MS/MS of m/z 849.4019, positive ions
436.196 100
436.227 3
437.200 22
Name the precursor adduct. [2M+Na]+
Molecular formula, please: C21H27N5O4
MS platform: Bruker timsTOF Pro 2
CE: 40 eV
Collision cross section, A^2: 276.4
